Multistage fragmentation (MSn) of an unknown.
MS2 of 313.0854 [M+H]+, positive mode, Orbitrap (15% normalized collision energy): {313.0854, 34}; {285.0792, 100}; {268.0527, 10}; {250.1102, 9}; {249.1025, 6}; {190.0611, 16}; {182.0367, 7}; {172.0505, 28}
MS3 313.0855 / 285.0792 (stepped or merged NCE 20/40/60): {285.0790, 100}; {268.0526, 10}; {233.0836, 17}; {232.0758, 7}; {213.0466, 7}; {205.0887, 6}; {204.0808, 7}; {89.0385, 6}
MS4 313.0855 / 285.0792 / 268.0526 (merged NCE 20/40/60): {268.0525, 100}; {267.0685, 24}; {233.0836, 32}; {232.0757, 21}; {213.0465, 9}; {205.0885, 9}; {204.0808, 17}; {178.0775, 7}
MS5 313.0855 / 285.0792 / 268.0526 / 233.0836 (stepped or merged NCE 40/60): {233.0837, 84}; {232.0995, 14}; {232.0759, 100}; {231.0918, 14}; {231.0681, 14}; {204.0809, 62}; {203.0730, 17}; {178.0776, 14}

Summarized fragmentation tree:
C16H14ClN4O+, minus N2 gives C16H14ClN2O+, minus H3N gives C16H11ClNO+, minus Cl gives C16H11NO+
formula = C16H13ClN4O
smiles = Cc1ccc(NC(=O)c2n[nH]nc2-c2ccccc2)cc1Cl
name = N-(3-chloro-4-methylphenyl)-4-phenyl-1H-1,2,3-triazole-5-carboxamide
